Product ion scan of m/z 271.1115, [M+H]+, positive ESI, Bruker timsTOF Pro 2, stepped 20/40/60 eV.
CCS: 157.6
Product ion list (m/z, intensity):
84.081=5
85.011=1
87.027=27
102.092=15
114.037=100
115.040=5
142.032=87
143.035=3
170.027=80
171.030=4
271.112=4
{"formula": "C12H18N2O3S", "rdbe": "5", "groups": "amide; alcohol; piperidine; thiazole", "smiles": "C(C(=O)N1CCCC(O)C1)n1c(C)c(C)sc1=O"}
